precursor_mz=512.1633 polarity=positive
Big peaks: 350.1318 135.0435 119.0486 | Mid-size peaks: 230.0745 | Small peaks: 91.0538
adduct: [M+H]+
formula: C29H25N3O4S
rdbe: 19
groups: amide, benzene ring, thiazole
smiles: Cc1ccccc1C(=O)N1CCc2cc(-c3nc(NC(=O)Cc4ccc5c(c4)OCO5)sc3C)ccc21
instrument: Orbitrap ID-X
collision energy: NCE 45%
